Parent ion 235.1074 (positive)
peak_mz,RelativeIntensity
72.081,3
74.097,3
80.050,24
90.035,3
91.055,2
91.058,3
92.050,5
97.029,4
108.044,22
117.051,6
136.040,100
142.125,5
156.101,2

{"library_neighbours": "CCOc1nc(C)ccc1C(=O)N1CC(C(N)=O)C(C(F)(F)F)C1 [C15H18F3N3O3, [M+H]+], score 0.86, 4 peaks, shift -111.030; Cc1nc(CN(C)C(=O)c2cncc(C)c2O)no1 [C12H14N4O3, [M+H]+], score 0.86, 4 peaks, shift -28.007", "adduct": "[M+H-H2O]+", "formula": "C12H16N2O4", "precursor_ion": "C12H15N2O3+", "rdbe": "6", "smiles": "CCCN(CC(=O)O)C(=O)c1ccc(C)[nH]c1=O", "instrument": "Bruker timsTOF Pro 2", "collision_energy": "stepped 20/40/60 eV", "ccs": "149.0"}
